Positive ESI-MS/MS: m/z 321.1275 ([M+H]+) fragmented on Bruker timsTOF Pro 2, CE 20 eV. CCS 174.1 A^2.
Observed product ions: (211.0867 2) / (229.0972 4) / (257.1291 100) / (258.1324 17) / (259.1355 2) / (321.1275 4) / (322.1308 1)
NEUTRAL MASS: 320.1195
CANDIDATE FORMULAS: C16H20N2O3S (+2.4 ppm), C21H17FO2 (-3.2 ppm), C9H14F6N6 (+5.7 ppm), C11H20F4N2O2S (+6.4 ppm); 56 CHNOPSFCl formulas within 10 ppm
FORMULA: C16H20N2O3S
PRECURSOR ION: C16H21N2O3S+
FRAGMENTS: 257.1291 C15H17N2O2+, 229.0972 C13H13N2O2+
SMILES: c12ccc(C)cc1c(NCCS(C)=O)c(C(=O)OCC)cn2
